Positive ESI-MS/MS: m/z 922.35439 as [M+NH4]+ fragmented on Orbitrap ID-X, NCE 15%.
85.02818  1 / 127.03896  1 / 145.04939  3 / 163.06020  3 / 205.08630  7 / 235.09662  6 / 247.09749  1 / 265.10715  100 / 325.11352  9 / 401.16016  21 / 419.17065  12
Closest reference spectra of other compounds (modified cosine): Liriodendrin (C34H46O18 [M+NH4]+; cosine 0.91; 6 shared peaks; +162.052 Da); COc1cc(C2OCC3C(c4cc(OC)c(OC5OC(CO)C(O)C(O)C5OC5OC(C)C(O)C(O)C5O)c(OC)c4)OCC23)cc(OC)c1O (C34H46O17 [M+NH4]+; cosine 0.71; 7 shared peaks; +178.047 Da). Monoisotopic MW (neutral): 904.3212. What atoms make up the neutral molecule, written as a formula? C40H56O23. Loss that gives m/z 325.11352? C28H39NO13. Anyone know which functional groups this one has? alcohol, methoxy, glycoside, benzene ring. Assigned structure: COc1cc(C2OCC3C(c4cc(OC)c(OC5OC(COC6OC(CO)C(O)C(O)C6O)C(O)C(O)C5O)c(OC)c4)OCC23)cc(OC)c1OC1OC(CO)C(O)C(O)C1O.
